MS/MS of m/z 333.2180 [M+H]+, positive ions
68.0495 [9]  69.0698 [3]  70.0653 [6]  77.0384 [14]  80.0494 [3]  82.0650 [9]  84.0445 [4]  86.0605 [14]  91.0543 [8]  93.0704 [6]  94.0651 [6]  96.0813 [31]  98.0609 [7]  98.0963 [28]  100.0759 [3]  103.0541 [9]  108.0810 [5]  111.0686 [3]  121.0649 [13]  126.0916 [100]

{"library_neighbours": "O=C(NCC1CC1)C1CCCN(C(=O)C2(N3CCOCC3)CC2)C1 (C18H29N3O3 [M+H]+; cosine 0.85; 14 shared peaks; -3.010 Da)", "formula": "C19H28N2O3", "fragments": "126.0916 C7H12NO+, 121.0649 C8H9O+, 98.0963 C6H12N+, 96.0813 C6H10N+, 86.0605 C4H8NO+, 82.0650 C5H8N+, 77.0384 C6H5+, 68.0495 C4H6N+", "diagnostic_ions": "91.0543 = benzyl/tropylium, 77.0384 = phenyl", "groups": "amide; tertiary amine; benzene ring; morpholine", "smiles": "CC(C)Oc1ccc(CCNC(=O)C2(N3CCOCC3)CC2)cc1", "instrument": "Bruker timsTOF Pro 2", "collision_energy": "60 eV", "ccs": "182.6"}
